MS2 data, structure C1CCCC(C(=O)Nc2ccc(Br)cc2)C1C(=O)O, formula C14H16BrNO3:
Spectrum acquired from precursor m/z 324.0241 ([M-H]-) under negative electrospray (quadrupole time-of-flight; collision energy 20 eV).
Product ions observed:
#ProductMz,Height
109.0660,0.03
153.0556,0.71
169.9607,0.43
280.0351,0.17
306.0144,0.23
324.0255,1.00
Collision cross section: 243.2
